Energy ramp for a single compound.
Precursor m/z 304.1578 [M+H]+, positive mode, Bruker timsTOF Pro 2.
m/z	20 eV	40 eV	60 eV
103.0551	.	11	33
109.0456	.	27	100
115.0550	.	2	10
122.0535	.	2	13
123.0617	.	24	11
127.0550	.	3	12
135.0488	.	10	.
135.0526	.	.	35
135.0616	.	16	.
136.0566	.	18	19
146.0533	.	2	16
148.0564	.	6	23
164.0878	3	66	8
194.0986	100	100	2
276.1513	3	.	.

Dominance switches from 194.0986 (C11H13FNO+) to 109.0456 (C7H6F+) across the collision energy range.
Fragments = 194.0986 C11H13FNO+, 164.0878 C10H11FN+, 148.0564 C9H7FN+, 146.0533 C10H7F+, 136.0566 C8H7FN+, 135.0616 C9H8F+, 127.0550 C7H8FO+, 123.0617 C8H8F+
Formula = C15H18FN5O
Name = 4-[(1-cyclopropyl-1H-1,2,3,4-tetrazol-5-yl)methyl]-2-(4-fluorophenyl)morpholine
Smiles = Fc1ccc(C2CN(Cc3nnnn3C3CC3)CCO2)cc1
